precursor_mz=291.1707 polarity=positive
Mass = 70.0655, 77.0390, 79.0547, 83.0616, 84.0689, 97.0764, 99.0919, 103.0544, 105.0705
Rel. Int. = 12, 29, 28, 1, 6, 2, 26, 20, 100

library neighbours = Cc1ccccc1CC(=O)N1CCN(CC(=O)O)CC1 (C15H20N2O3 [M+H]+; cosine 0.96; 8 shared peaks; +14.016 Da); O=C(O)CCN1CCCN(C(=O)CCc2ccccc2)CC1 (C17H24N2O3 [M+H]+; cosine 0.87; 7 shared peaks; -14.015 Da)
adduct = [M+H]+
formula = C16H22N2O3
rdbe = 7
smiles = Cc1ccccc1CC(=O)N1CCN(CCC(=O)O)CC1
instrument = Bruker timsTOF Pro 2
collision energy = 60 eV
ccs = 168.7
